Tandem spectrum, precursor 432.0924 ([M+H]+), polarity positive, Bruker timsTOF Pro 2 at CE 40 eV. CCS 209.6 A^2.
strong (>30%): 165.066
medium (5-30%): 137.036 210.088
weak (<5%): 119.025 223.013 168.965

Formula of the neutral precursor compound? C20H22BrN3O3
Please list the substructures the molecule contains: amide, benzene ring, pyridine, aryl bromide
Inferred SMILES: CCn1cc(NC(=O)C(=O)NC2(c3ccc(Br)cc3)CCCC2)ccc1=O
